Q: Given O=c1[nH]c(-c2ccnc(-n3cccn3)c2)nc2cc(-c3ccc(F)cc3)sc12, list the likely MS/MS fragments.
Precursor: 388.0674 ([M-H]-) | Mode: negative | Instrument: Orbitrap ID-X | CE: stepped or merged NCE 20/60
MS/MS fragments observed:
strong (>30%): 388.0675 [C20H11FN5OS-]
medium (5-30%): 310.0451 141.0453 57.9752 41.9981 [CNO-]
weak (<5%): 361.0563 360.0608 347.0404 337.0564 321.0371 142.0404 [C8H4N3-] 67.0296 [C3H3N2-]
